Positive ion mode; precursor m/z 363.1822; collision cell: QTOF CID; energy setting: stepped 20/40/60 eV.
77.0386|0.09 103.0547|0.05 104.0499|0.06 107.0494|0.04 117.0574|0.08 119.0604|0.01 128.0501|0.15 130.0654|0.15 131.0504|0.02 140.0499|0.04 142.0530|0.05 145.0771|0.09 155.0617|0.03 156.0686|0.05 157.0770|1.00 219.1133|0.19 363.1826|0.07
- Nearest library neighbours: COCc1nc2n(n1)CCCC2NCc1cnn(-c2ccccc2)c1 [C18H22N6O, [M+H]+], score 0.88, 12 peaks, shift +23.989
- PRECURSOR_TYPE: [M+H]+
- Deduce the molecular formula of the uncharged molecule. C21H22N4O2
- Annotate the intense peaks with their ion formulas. 219.1133 C12H15N2O2+; 157.0770 C10H9N2+; 145.0771 C9H9N2+; 130.0654 C9H8N+; 128.0501 C9H6N+
- Notable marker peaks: 77.0386 = phenyl
- Annotation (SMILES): n1cc(CN(C)C(=O)NCC2Cc3ccccc3O2)cn1-c1ccccc1
